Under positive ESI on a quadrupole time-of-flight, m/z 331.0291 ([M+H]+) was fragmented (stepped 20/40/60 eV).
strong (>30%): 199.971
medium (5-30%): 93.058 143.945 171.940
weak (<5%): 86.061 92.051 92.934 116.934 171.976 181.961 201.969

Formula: C12H15BrN2O4
Name: 4-(4-bromo-1-ethyl-1H-pyrrole-2-carbonyl)morpholine-3-carboxylic acid
Smiles: CCn1cc(Br)cc1C(=O)N1CCOCC1C(=O)O
